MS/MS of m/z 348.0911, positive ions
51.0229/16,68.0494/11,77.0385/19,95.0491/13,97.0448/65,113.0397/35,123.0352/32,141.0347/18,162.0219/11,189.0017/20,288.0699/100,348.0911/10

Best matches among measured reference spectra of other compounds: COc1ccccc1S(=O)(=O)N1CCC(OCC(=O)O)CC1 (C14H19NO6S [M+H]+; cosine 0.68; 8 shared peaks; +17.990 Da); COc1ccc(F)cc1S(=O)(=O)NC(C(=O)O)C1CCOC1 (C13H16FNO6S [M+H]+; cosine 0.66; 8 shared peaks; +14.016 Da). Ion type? [M+H]+. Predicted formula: C14H18FNO6S. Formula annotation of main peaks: 288.0699 C12H15FNO4S+; 189.0017 C7H6FO3S+; 123.0352 C3H9NO2S+; 113.0397 C6H6FO+; 97.0448 C6H6F+; 95.0491 C6H7O+; 77.0385 C6H5+; 51.0229 C4H3+. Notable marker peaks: 77.0385 = phenyl. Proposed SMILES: COC(=O)C1CC(OC)CN1S(=O)(=O)c1cc(F)ccc1OC. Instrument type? Orbitrap ID-X, MSn scans merged into one pseudo-MS2. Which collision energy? NCE 15/20/40/60 merged.
